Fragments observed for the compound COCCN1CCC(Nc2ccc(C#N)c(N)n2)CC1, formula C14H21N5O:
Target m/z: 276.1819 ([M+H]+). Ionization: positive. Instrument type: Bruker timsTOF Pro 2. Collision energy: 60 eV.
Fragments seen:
- above 30% of base peak: 68.0489 [C4H6N+] / 82.0644 [C5H8N+] / 84.0806 [C5H10N+] / 96.0809 [C6H10N+] / 98.0966 [C6H12N+] / 110.0947 [C7H12N+]
- 5-30%: 71.0726 [C4H9N+] / 79.0551 [C6H7+] / 81.0559 [C5H7N+] / 81.0698 [C6H9+] / 88.0767 [C4H10NO+] / 91.0306 / 107.0465 [C7H7O+] / 111.1031 [C7H13N+] / 112.1127 [C7H14N+] / 114.0919 [C6H12NO+] / 118.0426 / 142.1227 [C8H16NO+] / 156.0570 / 158.0596
CCS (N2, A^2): 167.4
